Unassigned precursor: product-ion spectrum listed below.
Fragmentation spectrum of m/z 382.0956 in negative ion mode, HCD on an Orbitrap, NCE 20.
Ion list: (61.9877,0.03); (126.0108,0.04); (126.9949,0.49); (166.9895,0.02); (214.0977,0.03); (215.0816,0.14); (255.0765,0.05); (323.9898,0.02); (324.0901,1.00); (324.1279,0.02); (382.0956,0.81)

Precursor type [M-H]-; M(neutral) = 382.0956 + 1.0073 = 383.1029 Da.
Mass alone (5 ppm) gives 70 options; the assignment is C20H18ClN3O3, error -2.1 ppm, RDBE 13.
The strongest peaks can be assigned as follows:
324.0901 C18H15ClN3O-, loss of C2H2O2
255.0765 C14H11N2O3-, loss of C6H6ClN
214.0977 C12H12N3O-, loss of C8H5ClO2
126.9949 C6H4ClO-, loss of C14H13N3O2
Fragment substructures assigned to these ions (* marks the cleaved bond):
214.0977 *Nc1cccc(-c2ccc(OCC)nn2)c1
126.9949 *Oc1ccc(Cl)cc1
Record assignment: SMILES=CCOc1ccc(-c2cccc(NC(=O)COc3ccc(Cl)cc3)c2)nn1; formula=C20H18ClN3O3
